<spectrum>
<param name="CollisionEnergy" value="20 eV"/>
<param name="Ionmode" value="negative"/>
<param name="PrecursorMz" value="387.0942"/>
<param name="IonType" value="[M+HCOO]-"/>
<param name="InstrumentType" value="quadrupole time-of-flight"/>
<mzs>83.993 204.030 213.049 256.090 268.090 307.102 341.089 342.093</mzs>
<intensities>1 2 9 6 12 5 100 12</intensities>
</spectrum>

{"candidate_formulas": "C14H16F2N4O2S (-0.6 ppm), C9H16F6N4OS (+3.2 ppm), C10H19ClN4O7 (+5.2 ppm), C12H22O9S (-7.2 ppm), C12H18N6O2S2 (+8.0 ppm); 90 CHNOPSFCl formulas within 10 ppm", "formula": "C14H16F2N4O2S", "fragments": "341.089 C14H15F2N4O2S-; 307.102 C14H16FN4OS-; 256.090 C11H12F2N3O2-; 213.049 C9H7F2N2O2-", "smiles": "C(=O)(NCc1ccnc(OCC(F)F)c1)NC(C)c1nccs1"}
